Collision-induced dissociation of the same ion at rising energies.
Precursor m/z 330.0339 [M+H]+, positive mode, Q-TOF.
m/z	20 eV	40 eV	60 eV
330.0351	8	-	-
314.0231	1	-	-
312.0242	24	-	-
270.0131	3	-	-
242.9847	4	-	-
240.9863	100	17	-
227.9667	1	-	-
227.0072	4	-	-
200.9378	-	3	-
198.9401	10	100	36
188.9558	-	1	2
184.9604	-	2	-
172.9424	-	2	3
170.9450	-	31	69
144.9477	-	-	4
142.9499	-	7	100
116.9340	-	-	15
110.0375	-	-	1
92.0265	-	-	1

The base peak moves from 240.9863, C10H10BrO2+, at the lowest energy to 142.9499, C5H4Br+, at the highest.
formula	C13H16BrNO4
smiles	c1(Br)cc(OC(C)C)cc(C(=O)NCCC(=O)O)c1
